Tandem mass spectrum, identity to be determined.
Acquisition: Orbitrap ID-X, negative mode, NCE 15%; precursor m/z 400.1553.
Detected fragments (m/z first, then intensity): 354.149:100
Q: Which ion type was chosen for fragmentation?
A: [M+HCOO]-
Q: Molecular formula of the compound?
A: C16H25N3O4S
Q: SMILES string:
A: O=C(NC1CSC(C(=O)O)C1)C1CCN(C(=O)N2CCCC2)CC1
